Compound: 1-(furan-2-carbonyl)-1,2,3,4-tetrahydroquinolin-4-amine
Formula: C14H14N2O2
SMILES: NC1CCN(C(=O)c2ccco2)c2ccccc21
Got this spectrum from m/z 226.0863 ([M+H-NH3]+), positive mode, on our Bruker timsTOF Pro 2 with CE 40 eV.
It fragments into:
89.0391 (32), 95.0131 (999), 103.0546 (74), 115.0545 (495), 130.0654 (285), 152.0609 (52), 158.0603 (32), 180.0814 (45)
Ion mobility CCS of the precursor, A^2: 144.8
